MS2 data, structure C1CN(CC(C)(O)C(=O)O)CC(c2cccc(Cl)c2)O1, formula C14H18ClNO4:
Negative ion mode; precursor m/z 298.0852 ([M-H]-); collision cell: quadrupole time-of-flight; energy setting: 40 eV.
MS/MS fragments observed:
[84.045, 11] = C4H6NO-
[111.000, 7] = C6H4Cl-
[112.076, 2] = C6H10NO-
[125.016, 8] = C7H6Cl-
[125.048, 2] = C6H7NO2-
[153.011, 100] = C8H6ClO-
[252.081, 2] = C13H15ClNO2-
